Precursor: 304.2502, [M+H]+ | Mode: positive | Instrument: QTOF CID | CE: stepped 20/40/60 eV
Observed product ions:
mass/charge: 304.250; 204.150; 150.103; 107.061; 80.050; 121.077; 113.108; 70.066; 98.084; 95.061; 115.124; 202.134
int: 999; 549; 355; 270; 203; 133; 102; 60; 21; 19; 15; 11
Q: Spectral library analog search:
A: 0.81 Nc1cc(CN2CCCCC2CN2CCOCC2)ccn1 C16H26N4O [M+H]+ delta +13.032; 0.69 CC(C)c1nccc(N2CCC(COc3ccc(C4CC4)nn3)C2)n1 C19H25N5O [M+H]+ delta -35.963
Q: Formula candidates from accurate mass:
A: C14H30FN5O (-1.7 ppm), C17H29N5 (+2.1 ppm), C16H34ClN3 (-4.0 ppm), C14H33N5S (-9.0 ppm); 5 CHNOPSFCl formulas within 10 ppm
Q: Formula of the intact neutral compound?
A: C17H29N5
Q: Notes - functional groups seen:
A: tertiary amine, pyridine, piperidine, piperazine
Q: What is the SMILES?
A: CN1CCN(CC2CCCN(Cc3ccnc(N)c3)C2)CC1
